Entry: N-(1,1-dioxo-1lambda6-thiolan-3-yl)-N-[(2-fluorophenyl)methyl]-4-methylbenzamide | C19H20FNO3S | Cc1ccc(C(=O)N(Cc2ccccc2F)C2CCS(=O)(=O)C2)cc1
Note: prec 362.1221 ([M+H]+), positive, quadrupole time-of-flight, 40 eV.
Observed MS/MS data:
strong (>30%): 119.049
medium (5-30%): 91.054 109.045
